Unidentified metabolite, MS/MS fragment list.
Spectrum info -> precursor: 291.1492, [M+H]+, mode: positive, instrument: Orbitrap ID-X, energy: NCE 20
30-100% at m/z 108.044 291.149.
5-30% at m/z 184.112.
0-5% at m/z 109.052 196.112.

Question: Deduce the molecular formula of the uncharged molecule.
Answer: C19H18N2O
Question: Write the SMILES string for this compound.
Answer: Cc1ccc(-c2ccccc2)cc1NCc1ccc(=O)[nH]c1
